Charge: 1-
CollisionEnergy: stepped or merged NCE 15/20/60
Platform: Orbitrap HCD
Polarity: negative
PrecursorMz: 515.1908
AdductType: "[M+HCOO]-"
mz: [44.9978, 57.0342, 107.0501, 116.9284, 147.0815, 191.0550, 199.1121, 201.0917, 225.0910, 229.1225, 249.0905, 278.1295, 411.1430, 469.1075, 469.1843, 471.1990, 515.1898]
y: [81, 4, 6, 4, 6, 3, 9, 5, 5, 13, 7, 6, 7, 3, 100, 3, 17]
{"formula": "C26H30O8", "fragments": "469.1843 C26H29O8-; 411.1430 C23H23O7-; 278.1295 C19H18O2-; 249.0905 C17H13O2-; 229.1225 C15H17O2-; 199.1121 C14H15O-; 147.0815 C10H11O-; 44.9978 CHO2-", "np_class": "Terpenoids / Triterpenoids / Limonoids", "name": "Limonin", "smiles": "CC12CCC3C45COC(=O)CC4OC(C)(C)C5CC(=O)C3(C)C13OC3C(=O)OC2c1ccoc1", "main_family": "Rutaceae"}
